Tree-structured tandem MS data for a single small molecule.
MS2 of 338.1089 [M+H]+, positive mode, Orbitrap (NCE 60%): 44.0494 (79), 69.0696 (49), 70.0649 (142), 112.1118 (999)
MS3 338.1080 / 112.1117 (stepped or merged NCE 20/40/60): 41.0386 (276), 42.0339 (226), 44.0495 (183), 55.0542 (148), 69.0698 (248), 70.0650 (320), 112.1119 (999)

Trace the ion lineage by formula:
C16H21ClN3OS+, minus C9H7ClN2OS gives C7H14N+
formula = C16H20ClN3OS
smiles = CC1CCN(Cc2nnc(SCc3ccc(Cl)cc3)o2)CC1
